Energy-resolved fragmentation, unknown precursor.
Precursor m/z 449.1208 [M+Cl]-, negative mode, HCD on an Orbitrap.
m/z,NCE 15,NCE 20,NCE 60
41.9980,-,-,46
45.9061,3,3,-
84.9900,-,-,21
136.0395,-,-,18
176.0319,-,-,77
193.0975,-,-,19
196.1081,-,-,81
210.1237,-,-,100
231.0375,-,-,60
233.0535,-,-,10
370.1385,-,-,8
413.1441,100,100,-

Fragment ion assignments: 413.1441 C18H20F3N4O4-; 193.0975 C10H13N2O2-; 84.9900 CF3O-; 41.9980 CNO-. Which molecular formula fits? C18H21F3N4O4. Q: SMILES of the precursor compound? CCN1CCC2(CC1)NC(=O)N(CC(=O)Nc1ccc(OC(F)(F)F)cc1)C2=O.
